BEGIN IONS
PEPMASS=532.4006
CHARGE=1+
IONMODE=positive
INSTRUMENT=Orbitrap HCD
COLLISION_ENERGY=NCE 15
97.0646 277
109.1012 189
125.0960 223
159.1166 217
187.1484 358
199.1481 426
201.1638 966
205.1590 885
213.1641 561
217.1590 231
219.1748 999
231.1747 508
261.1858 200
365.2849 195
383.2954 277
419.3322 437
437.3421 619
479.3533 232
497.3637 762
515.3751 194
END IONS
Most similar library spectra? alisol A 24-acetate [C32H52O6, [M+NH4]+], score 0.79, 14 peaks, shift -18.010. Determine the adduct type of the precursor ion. [M+NH4]+. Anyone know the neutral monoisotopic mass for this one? 514.3658. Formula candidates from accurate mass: C27H51ClF4N2 (-1.8 ppm), C32H50O5 (+1.8 ppm), C22H48F2N6O5 (+2.6 ppm), C30H47FN4O2 (-3.0 ppm), C21H50N6O8 (-4.4 ppm); 39 CHNOPSFCl formulas within 5 ppm. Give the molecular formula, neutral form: C32H50O5. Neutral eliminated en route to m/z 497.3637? H5NO. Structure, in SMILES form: CC(=O)OC(CC(C)C1=C2CC(O)C3C4(C)CCC(=O)C(C)(C)C4CCC3(C)C2(C)CC1)C1OC1(C)C. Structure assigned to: Alisol B 23-acetate. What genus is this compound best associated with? Alisma.
